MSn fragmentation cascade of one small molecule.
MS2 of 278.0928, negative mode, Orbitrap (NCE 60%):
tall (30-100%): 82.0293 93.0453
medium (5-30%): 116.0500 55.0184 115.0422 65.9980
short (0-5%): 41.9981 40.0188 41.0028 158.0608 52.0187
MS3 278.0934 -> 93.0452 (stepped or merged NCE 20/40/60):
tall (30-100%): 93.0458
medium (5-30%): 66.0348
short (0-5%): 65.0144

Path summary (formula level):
C16H12N3O2- -(C11H7NO2)-> C5H5N2-
Which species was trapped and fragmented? [M-H]-. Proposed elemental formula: C16H13N3O2. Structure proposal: Cc1onc(-c2ccccc2)c1C(=O)Nc1ccncc1.
